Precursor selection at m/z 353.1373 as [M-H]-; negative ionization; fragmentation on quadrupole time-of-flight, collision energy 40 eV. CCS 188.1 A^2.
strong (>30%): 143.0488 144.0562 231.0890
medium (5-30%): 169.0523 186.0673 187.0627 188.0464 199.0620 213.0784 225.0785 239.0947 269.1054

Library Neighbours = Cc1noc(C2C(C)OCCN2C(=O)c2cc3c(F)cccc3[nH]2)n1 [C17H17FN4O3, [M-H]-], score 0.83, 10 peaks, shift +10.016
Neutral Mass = 354.1440
Candidate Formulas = C17H18N6O3 (+1.5 ppm), C16H22F4O4 (-2.4 ppm), C17H26N2O2S2 (+2.8 ppm), C15H15FN10 (-5.5 ppm); 73 CHNOPSFCl formulas within 10 ppm
Formula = C17H18N6O3
Name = (2R,3S)-2-methyl-3-(3-methyl-1,2,4-oxadiazol-5-yl)-4-[3-(1H-1,2,4-triazol-5-yl)benzoyl]morpholine
Smiles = Cc1noc(C2C(C)OCCN2C(=O)c2cccc(-c3ncn[nH]3)c2)n1
